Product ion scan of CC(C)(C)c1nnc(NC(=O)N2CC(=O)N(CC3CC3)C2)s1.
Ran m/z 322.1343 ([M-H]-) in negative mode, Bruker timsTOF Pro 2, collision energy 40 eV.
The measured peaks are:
110.0360 112 C4H4N3O-
139.0875 979 C7H11N2O-
153.0665 36 C7H9N2O2-
207.0887 999
322.1339 50 C14H20N5O2S-
Ion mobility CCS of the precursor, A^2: 188.1
